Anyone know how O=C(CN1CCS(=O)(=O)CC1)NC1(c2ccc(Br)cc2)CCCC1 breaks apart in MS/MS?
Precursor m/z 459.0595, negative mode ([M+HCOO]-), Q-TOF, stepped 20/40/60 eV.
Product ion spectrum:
# W, 0-5%
139.087 [C7H11N2O-] 307.045 [C14H16BrN2O-] 78.919 [Br-]
# M, 5-30%
321.062 [C15H18BrN2O-] 349.093 [C17H22BrN2O-]
# S, 30-100%
413.054 [C17H22BrN2O3S-] 295.045 [C13H16BrN2O-]
CCS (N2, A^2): 197.0
